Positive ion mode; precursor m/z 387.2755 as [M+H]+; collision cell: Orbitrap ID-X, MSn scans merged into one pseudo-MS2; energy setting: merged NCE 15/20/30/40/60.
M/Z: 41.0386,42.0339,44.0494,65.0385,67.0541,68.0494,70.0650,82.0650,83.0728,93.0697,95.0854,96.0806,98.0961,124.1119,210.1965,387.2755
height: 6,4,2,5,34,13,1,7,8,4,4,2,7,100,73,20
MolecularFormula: C22H34N4O2
Output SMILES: COc1cccc(CCNC(=O)N2CCN(C3CC4CCC(C3)N4C)CC2)c1
What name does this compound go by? N-[2-(3-methoxyphenyl)ethyl]-4-{8-methyl-8-azabicyclo[3.2.1]octan-3-yl}piperazine-1-carboxamide
